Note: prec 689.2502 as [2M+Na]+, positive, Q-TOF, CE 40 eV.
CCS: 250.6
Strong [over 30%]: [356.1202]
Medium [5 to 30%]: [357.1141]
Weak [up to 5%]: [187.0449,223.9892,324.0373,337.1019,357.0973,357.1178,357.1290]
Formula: C14H18F3N3O3
Groups: alcohol; methoxy; urea; pyridine; piperidine; trifluoromethyl
Smiles: COc1ncc(C)cc1NC(=O)N1CCC(O)(C(F)(F)F)CC1
